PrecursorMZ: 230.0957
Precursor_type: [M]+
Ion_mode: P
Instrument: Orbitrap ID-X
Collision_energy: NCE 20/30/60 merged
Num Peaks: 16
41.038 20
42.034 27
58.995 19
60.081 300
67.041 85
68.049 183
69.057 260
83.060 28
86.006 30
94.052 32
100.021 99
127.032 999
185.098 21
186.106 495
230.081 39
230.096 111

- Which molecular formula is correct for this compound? C9H16N3O2S+
- Molecular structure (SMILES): C(Cc1c[nH]c(=S)[nH]1)(C(=O)O)[N+](C)(C)C
- Which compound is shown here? trimethyl-[(2S)-1-oxidanyl-1-oxidanylidene-3-(2-sulfanylidene-1,3-dihydroimidazol-4-yl)propan-2-yl]azanium
- It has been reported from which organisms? Caenorhabditis elegans
